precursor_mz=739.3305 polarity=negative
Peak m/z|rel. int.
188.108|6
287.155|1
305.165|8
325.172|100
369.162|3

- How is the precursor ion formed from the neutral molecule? [2M-H]-
- Anyone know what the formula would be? C21H23FN2O3
- Assign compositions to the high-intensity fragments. 369.162 C21H22FN2O3-; 325.172 C20H22FN2O-; 305.165 C20H21N2O-; 188.108 C12H14NO-
- Predicted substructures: carboxylic acid; amide; tertiary amine; benzene ring; piperidine; aryl fluoride
- Proposed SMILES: O=C(NC(C(=O)O)c1ccccc1)C1CCCN(Cc2cccc(F)c2)C1
- MS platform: Bruker timsTOF Pro 2
- Which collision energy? 40 eV
- CCS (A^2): 267.2
